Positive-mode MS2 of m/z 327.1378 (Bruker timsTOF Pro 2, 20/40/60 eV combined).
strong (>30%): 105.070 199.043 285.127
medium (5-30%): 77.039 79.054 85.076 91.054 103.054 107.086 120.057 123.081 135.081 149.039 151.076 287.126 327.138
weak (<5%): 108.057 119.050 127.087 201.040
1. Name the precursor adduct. [M+H]+
2. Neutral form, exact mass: 326.1300
3. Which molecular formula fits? C15H22N2O4S
4. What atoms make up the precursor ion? C15H23N2O4S+
5. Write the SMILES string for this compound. COc1cc(C)c(C)cc1S(=O)(=O)N1CCN(C(C)=O)CC1
